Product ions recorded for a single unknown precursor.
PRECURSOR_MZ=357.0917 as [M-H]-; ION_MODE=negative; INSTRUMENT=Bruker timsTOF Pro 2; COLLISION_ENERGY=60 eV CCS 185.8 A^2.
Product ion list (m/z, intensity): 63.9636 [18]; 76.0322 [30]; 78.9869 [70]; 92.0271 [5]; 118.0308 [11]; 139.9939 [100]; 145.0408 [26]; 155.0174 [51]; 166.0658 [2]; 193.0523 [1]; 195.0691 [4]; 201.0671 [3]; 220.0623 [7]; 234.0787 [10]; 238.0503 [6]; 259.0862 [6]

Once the [M-H]- adduct is accounted for, M = 357.0917 + 1.0073 = 358.0990 Da.
Candidate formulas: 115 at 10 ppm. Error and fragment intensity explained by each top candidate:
C18H18N2O4S +0.7 ppm, 100%
C11H18N8O2S2 -1.2 ppm, 99%
C15H19FN2O5S -2.5 ppm, 98%
C14H22F3O3PS +2.9 ppm, 96%
Fragment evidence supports C18H18N2O4S and C11H18N8O2S2 equally; accepted formula C18H18N2O4S at +0.7 ppm with RDBE 11.
The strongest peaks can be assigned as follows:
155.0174 C7H7O2S-, loss of C11H10N2O2
145.0408 C8H5N2O-, loss of C10H12O3S
139.9939 C6H4O2S-, loss of C12H13N2O2
118.0308 C7H4NO-, loss of C11H13NO3S
78.9869 CH3O2S-, loss of C17H14N2O2
76.0322 C6H4-, loss of C12H13N2O4S
63.9636 O2S-, loss of C18H17N2O2
Portions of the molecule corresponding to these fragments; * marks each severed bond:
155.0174 *c1ccc(S(C)(=O)=O)cc1
139.9939 *c1ccc(S(*)(=O)=O)cc1
78.9869 *S(C)(=O)=O
The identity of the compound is CS(=O)(=O)c1ccc(C(=O)Nc2ccccc2C(=O)NC2CC2)cc1, formula C18H18N2O4S.
